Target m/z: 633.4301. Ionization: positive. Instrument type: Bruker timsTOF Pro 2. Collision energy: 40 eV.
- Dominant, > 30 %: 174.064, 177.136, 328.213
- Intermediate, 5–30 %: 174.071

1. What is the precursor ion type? [2M+Na]+
2. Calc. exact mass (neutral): 305.2216
3. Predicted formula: C16H27N5O
4. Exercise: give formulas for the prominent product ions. 177.136 C9H18N2Na+; 174.064 C7H9N3NaO+
5. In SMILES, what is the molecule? Cc1cnn(CCNC(=O)N2CCN(C3CC3)CC(C)C2)c1
